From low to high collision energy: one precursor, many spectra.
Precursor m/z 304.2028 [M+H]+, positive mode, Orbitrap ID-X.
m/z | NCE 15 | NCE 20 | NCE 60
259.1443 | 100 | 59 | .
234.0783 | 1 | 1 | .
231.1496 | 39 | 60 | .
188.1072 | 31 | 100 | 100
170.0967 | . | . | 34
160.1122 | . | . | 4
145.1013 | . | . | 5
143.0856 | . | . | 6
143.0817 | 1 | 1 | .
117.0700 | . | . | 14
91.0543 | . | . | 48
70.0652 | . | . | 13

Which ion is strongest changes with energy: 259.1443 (C15H19N2O2+) at the low end, 188.1072 (C12H14NO+) at the high end.
{"fragments": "259.1443 C15H19N2O2+; 231.1496 C14H19N2O+; 188.1072 C12H14NO+; 170.0967 C12H12N+; 117.0700 C9H9+; 91.0543 C7H7+; 70.0652 C4H8N+", "formula": "C17H25N3O2", "smiles": "CC(NC(=O)N1CCCC1Cc1ccccc1)C(=O)N(C)C"}
